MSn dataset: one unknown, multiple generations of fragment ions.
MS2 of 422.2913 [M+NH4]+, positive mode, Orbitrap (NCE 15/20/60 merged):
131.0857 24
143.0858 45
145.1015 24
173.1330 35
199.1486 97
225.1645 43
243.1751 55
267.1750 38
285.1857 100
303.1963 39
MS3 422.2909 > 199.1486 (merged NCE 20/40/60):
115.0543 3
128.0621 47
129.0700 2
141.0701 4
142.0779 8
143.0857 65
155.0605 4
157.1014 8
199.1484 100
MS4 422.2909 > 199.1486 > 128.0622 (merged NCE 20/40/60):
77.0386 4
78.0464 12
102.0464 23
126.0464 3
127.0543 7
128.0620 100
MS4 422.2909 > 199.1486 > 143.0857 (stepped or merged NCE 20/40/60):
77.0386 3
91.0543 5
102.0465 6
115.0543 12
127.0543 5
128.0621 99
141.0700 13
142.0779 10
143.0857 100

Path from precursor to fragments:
C24H40NO5+ -(C9H21NO5)-> C15H19+ -(C5H11)-> C10H8+
C24H40NO5+ -(C9H21NO5)-> C15H19+ -(C4H8)-> C11H11+
{"formula": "C24H36O5", "name": "lovastatin", "smiles": "CCC(C)C(=O)OC1CC(C)C=C2C=CC(C)C(CCC3CC(O)CC(=O)O3)C21"}
